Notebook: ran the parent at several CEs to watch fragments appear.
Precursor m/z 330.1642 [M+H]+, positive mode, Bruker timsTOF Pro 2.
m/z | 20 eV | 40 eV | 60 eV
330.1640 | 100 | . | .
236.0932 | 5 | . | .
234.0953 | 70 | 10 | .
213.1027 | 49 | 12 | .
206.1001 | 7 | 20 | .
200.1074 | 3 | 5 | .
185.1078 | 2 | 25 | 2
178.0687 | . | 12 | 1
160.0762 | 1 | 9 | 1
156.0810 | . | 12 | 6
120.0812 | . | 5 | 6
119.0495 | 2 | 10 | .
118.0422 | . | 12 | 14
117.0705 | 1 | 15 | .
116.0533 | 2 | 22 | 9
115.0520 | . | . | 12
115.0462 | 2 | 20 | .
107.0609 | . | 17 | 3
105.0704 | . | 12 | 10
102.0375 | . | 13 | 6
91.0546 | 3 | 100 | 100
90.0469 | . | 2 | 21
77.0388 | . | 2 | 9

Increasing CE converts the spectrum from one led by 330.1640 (C18H24N3OS+) to one led by 91.0546 (C7H7+).
Fragments: 234.0953 C13H16NOS+, 213.1027 C13H13N2O+, 206.1001 C12H16NS+, 185.1078 C12H13N2+, 178.0687 C10H12NS+, 156.0810 C11H10N+, 119.0495 C8H7O+, 116.0533 C5H10NS+
Formula: C18H23N3OS
Smiles: Cc1cc(C)n(Cc2ccc(C(=O)N3CCCSCC3)cc2)n1
